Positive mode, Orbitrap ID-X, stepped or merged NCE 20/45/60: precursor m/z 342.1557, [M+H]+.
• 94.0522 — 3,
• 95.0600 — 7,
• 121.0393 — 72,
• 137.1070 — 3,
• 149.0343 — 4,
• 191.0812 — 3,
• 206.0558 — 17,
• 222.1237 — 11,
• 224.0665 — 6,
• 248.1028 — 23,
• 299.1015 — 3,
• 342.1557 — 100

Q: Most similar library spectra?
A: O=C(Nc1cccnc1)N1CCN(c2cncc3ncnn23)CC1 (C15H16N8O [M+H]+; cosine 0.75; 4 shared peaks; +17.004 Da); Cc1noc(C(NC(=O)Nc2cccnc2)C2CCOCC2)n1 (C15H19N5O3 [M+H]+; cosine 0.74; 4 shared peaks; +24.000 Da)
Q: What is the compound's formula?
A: C17H19N5O3
Q: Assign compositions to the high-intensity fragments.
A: 248.1028 C12H14N3O3+, 206.0558 C9H8N3O3+, 121.0393 C6H5N2O+
Q: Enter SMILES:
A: c1(=O)n(C)c(=O)c2cc(C(=O)Nc3cccnc3)n(CCC)c2n1C
